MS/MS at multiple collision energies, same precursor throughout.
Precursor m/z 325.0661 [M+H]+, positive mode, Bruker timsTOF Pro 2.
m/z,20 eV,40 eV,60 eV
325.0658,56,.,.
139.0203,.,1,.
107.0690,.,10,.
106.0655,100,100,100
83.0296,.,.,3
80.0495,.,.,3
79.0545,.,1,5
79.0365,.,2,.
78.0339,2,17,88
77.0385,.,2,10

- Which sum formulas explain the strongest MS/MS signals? 106.0655 C7H8N+, 78.0339 C5H4N+, 77.0385 C6H5+
- what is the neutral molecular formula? C14H13FN2O4S
- What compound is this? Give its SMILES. CC(NS(=O)(=O)c1ccc(F)c(C(=O)O)c1)c1ccccn1
